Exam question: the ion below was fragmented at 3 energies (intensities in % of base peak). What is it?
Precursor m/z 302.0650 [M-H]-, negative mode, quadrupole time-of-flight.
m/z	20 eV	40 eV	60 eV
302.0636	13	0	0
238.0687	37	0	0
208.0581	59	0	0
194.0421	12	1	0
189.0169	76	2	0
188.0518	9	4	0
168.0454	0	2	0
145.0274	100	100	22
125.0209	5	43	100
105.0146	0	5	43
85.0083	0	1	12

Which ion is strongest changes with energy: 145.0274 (C7H4F3-) at the low end, 125.0209 (C7H3F2-) at the high end.
Which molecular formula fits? C13H12F3NO4
Annotated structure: O=C(O)C1COCCN1C(=O)c1ccc(C(F)F)cc1F
